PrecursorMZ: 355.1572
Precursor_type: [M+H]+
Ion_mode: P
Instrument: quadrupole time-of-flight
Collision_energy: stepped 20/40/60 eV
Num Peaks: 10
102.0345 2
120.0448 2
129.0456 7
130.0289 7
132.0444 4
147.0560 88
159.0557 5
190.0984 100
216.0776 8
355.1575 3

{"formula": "C19H19FN4O2", "smiles": "c12ccccc1c(=O)[nH]c(CN(C)C(=O)NCCc1ccc(F)cc1)n2"}
